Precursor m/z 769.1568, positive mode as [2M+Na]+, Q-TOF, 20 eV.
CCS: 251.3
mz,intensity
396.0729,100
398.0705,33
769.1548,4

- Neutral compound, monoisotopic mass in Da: 373.0829
- State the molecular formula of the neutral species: C18H16ClN3O4
